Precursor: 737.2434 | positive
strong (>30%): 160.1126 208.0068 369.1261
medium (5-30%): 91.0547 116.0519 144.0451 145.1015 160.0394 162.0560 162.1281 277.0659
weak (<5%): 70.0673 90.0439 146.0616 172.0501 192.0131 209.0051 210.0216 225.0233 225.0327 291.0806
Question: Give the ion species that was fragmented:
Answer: [2M+H]+
Question: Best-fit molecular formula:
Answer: C20H20N2O3S
Question: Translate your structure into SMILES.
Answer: O=c1ccc2cc(S(=O)(=O)N3CCCC3Cc3ccccc3)ccc2[nH]1
Question: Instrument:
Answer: Bruker timsTOF Pro 2
Question: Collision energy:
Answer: 60 eV
Question: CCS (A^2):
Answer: 275.1
